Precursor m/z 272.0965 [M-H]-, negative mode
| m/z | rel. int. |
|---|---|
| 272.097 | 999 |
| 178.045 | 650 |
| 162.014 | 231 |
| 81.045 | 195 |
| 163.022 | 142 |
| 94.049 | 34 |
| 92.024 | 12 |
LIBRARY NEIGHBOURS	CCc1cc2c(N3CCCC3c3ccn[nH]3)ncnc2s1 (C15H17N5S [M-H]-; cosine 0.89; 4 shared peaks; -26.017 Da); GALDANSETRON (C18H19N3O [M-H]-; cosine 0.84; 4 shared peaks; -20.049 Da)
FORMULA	C13H15N5S
PRECURSOR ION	C13H14N5S-
FRAGMENTS	178.045 C8H8N3S-; 162.014 C7H4N3S-; 81.045 C4H5N2-
SMILES	CCc1cc2c(NCCc3cc[nH]n3)ncnc2s1
NAME	6-ethyl-N-[2-(1H-pyrazol-3-yl)ethyl]thieno[2,3-d]pyrimidin-4-amine
INSTRUMENT	Bruker timsTOF Pro 2
COLLISION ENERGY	stepped 20/40/60 eV
CCS	186.1
